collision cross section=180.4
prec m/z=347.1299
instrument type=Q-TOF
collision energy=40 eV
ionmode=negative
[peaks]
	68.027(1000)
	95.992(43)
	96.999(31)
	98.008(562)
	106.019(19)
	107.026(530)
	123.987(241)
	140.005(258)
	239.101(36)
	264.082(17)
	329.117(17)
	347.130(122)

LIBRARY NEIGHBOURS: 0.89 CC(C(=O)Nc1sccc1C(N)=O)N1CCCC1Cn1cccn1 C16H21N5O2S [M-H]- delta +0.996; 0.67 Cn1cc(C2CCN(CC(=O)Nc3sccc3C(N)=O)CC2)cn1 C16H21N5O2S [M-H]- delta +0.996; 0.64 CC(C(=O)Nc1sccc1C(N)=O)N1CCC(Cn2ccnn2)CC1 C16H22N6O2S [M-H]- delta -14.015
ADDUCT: [M-H]-
NEUTRAL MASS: 348.1368
FORMULA: C15H20N6O2S
SMILES: CC(C(=O)Nc1sccc1C(N)=O)N1CCCC1Cn1cncn1
NAME: 2-(2-{2-[(1H-1,2,4-triazol-1-yl)methyl]pyrrolidin-1-yl}propanamido)thiophene-3-carboxamide
